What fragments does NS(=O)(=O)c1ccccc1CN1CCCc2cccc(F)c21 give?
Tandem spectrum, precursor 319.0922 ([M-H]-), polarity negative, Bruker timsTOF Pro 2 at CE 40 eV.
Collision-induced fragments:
77.036=2.0 77.040=4.9 107.049=4.1 141.002=54.3 146.041=10.5 146.049=4.1 148.057=26.1 150.072=100.0 168.013=32.3 169.021=9.4 170.028=22.5 299.085=2.1 319.092=15.8
CCS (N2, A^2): 171.7
